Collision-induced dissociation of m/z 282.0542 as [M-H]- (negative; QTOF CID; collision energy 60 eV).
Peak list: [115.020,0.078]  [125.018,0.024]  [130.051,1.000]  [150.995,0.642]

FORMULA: C13H14ClNO4
SMILES: O=C(O)C1COCCN1C(=O)Cc1cccc(Cl)c1
NAME: 4-[2-(3-chlorophenyl)acetyl]morpholine-3-carboxylic acid
